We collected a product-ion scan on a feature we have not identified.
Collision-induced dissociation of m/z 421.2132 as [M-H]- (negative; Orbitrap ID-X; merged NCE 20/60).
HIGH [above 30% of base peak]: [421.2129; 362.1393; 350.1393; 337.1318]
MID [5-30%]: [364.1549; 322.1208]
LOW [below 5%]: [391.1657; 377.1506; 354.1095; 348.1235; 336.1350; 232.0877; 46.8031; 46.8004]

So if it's [M-H]-, the molecule itself is 421.2132 + 1.0073 = 422.2205 Da.
A 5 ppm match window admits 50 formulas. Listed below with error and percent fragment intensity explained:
C18H30N8O2S -1.8 ppm, 96%
C18H36ClN4O3P -2.1 ppm, 93%
C19H36Cl2N4O2 -2.5 ppm, 93%
C22H31FN2O5 -2.9 ppm, 93%
C26H26N6 -3.4 ppm, 93%
Tied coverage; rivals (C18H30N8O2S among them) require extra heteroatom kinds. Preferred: C26H26N6, -3.4 ppm, RDBE 17.
Here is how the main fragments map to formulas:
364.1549 C23H18N5-, loss of C3H7N
362.1393 C23H16N5-, loss of C3H9N
350.1393 C22H16N5-, loss of C4H9N
337.1318 C21H15N5-, loss of C5H10N
336.1350 C22H16N4-, loss of C4H9N2
322.1208 C21H14N4-, loss of C5H11N2
Fragmentation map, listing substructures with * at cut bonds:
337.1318 *N(*)c1ccc2nc(-c3ccc4nc(-c5ccc(C)cc5)[nH]c4c3)[nH]c2c1
322.1208 *c1ccc2nc(-c3ccc4nc(-c5ccc(C)cc5)[nH]c4c3)[nH]c2c1
Structure: n1c(-c2ccc(C)cc2)[nH]c2cc(-c3nc4ccc(N5CCN(C)CC5)cc4[nH]3)ccc12 (C26H26N6).
